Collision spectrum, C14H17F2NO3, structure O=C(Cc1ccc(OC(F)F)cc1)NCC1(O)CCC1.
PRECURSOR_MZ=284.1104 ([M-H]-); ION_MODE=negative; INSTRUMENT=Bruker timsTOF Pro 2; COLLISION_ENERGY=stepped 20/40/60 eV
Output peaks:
mz 157.0473 intens 1.00
mz 126.0566 intens 0.13
mz 106.0423 intens 0.09
mz 98.0615 intens 0.04
mz 284.1090 intens 0.04
mz 137.0406 intens 0.03
mz 183.0247 intens 0.03
